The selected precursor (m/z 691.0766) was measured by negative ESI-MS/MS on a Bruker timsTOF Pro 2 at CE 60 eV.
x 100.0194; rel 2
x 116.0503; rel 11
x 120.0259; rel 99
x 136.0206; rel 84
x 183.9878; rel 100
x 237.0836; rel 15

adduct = [2M-H]-
formula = C16H11FN2O4S
fragments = 183.9878 C7H3FNO2S-, 120.0259 C7H3FN-, 116.0503 C8H6N-
rdbe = 12
groups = carboxylic acid; aniline nitrogen; nitrile; sulfonamide; benzene ring; aryl fluoride
smiles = N#Cc1ccc(S(=O)(=O)N2c3ccccc3CC2C(=O)O)cc1F
